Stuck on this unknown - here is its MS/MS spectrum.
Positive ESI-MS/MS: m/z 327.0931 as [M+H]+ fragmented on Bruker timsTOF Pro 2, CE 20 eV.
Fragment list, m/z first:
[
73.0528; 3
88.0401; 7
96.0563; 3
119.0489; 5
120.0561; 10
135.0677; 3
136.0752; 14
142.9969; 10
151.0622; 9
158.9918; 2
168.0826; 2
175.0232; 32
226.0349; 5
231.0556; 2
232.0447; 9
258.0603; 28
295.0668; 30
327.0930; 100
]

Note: [M+H]+ assumed; M = 327.0931 - 1.0073 = 326.0858 Da.
Within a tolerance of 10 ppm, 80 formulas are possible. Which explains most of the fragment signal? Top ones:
C10H16F2N4O4S -0.6 ppm, 100%
C12H14N4O7 -1.3 ppm, 99%
C8H10F4N8O2 -1.4 ppm, 100%
C13H15FN4O3S +2.9 ppm, 100%
C13H18N4O2S2 -4.0 ppm, 99%
Tied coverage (C13H15FN4O3S / C8H10F4N8O2). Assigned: C13H15FN4O3S | +2.9 ppm | RDBE 8
Identify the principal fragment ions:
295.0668 C12H12FN4O2S+, loss of methanol (CH4O)
258.0603 C11H13FNO3S+, loss of C2H3N3
232.0447 C9H11FNO3S+, loss of C4H5N3
226.0349 C10H9FNO2S+, loss of C3H7N3O
142.9969 C6H4FOS+, loss of C7H12N4O2
120.0561 C6H6N3+, loss of C7H10FNO3S
Substructures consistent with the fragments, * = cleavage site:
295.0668 *C1CC(c2ncn[nH]2)N(S(=O)(=O)c2ccccc2F)C1
258.0603 *C1CC(OC)CN1S(=O)(=O)c1ccccc1F
232.0447 *C(CN(*)S(=O)(=O)c1ccccc1F)OC
226.0349 *C1CC(*)N(S(=O)(=O)c2ccccc2F)C1
Verdict: COC1CC(c2ncn[nH]2)N(S(=O)(=O)c2ccccc2F)C1 (formula C13H15FN4O3S).
